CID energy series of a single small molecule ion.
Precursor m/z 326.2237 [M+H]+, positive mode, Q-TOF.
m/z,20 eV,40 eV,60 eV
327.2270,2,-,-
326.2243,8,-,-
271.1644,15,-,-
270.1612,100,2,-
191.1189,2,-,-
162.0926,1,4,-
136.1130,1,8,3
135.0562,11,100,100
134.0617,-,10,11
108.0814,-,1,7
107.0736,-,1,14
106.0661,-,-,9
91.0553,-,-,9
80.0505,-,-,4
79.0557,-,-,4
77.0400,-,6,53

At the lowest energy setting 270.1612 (C16H20N3O+) is the base peak; at the highest, 135.0562 (C7H7N2O+) is.
FRAGMENTS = 270.1612 C16H20N3O+; 135.0562 C7H7N2O+; 134.0617 C8H8NO+; 107.0736 C7H9N+; 77.0400 C6H5+
FORMULA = C20H27N3O
SMILES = CCN(C(=O)c1cc(C2CC2)n(C(C)(C)C)n1)c1ccccc1C
